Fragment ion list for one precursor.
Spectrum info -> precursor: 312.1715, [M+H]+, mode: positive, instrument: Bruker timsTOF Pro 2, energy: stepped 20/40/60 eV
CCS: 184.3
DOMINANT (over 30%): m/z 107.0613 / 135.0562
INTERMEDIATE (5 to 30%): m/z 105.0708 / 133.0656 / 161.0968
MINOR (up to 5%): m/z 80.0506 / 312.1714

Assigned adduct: [M+H]+. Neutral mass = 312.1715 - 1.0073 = 311.1642 Da.
formula_candidates=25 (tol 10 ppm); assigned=C18H21N3O2; error=+2.7 ppm; rdbe=10
Going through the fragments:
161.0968 C11H13O+, loss of C7H9N3O
135.0562 C7H7N2O+, loss of C11H15NO
133.0656 C9H9O+, loss of C9H13N3O
107.0613 C6H7N2+, loss of C12H15NO2
105.0708 C8H9+, loss of C10H13N3O2
Thus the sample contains N-[(1R,2S)-2-(4-ethoxyphenyl)cyclopropyl]-3-(pyrimidin-2-yl)propanamide (C18H21N3O2), drawn as CCOc1ccc(C2CC2NC(=O)CCc2ncccn2)cc1.
Stereochemical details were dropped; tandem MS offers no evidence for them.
